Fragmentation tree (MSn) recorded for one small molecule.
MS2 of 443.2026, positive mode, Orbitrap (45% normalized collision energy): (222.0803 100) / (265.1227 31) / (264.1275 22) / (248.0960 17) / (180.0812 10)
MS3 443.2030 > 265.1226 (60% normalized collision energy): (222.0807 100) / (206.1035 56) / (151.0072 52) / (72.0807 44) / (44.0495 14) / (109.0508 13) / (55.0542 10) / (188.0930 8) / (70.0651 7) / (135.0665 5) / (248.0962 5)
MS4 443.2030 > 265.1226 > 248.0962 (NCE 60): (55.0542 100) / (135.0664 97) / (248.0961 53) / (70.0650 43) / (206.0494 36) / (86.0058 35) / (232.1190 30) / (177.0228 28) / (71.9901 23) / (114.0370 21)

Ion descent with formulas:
C22H28FN6OS+ -(C11H11FO)-> C11H17N6S+ -(H3N)-> C11H14N5S+
Adduct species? [M+H]+. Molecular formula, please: C22H27FN6OS. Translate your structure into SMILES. c1(CC(=O)NCCn2ncc3c(N4CCCC4)nc(SC(C)C)nc32)ccc(F)cc1.
